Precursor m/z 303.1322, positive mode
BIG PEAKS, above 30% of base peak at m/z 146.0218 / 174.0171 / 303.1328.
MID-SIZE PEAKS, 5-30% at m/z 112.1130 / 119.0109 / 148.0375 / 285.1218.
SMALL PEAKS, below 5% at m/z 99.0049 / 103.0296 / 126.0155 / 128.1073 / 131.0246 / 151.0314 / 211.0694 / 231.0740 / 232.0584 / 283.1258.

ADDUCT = [M+H]+
FORMULA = C14H17F3N2O2
PRECURSOR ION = C14H18F3N2O2+
NEUTRAL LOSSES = H2O (water) to 285.1218
GROUPS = amide, pyridine, morpholine, trifluoromethyl
NAME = 2,2,6-trimethyl-4-[3-(trifluoromethyl)pyridine-4-carbonyl]morpholine
SMILES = CC1CN(C(=O)c2ccncc2C(F)(F)F)CC(C)(C)O1
INSTRUMENT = Bruker timsTOF Pro 2
COLLISION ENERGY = 20/40/60 eV combined
CCS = 161.1
